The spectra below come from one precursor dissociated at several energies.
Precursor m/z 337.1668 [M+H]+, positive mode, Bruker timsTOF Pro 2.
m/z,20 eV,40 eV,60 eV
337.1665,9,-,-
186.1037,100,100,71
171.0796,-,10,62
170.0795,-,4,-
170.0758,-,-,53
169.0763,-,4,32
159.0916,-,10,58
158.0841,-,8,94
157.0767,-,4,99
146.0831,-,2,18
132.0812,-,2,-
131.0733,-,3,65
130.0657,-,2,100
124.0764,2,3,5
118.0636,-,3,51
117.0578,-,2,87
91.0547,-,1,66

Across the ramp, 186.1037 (C11H12N3+) is the base peak at the low end and 130.0657 (C9H8N+) at the high end.
Fragments	186.1037 C11H12N3+; 169.0763 C11H9N2+; 159.0916 C10H11N2+; 158.0841 C10H10N2+; 157.0767 C10H9N2+; 146.0831 C9H10N2+; 131.0733 C9H9N+; 130.0657 C9H8N+
Formula	C19H20N4O2
Smiles	N(CC(=O)Nc1ccccc1OC)c1cc(-n2cccn2)ccc1C
